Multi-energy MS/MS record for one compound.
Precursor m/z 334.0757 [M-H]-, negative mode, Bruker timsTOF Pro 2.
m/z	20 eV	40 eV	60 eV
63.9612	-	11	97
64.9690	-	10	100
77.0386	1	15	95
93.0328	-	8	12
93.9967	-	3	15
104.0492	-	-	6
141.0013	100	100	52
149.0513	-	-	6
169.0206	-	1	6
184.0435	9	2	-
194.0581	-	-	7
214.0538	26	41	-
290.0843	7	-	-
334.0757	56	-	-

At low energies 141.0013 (C6H5O2S-) dominates the spectrum; 64.9690 (HO2S-) does so at high energies.
formula: C16H17NO5S
smiles: COc1ccccc1CN(C)S(=O)(=O)c1cccc(C(=O)O)c1
